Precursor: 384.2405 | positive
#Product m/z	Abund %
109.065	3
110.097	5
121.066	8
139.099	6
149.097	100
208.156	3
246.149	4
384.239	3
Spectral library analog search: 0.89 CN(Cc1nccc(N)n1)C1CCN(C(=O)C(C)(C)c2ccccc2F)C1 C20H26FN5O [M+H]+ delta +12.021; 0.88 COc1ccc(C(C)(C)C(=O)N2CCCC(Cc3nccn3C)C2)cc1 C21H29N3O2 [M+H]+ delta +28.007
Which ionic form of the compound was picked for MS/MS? [M+H]+
What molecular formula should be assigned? C21H29N5O2
Calculated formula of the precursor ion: C21H30N5O2+
What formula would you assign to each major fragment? 246.149 C15H20NO2+, 149.097 C10H13O+, 139.099 C6H11N4+, 121.066 C8H9O+, 110.097 C7H12N+
Propose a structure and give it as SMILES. COc1ccc(C(C)(C)C(=O)N2CCC(N(C)Cc3nccc(N)n3)C2)cc1
Instrument: Bruker timsTOF Pro 2
CE: 40 eV
Collision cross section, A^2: 191.4
